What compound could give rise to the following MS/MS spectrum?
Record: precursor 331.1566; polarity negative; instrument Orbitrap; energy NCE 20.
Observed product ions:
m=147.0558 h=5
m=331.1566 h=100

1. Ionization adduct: [M-H]-
2. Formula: C20H20N4O
3. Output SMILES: C1CC(c2nc3ccccc3[nH]2)CCN1c1nc2cc(C)ccc2o1
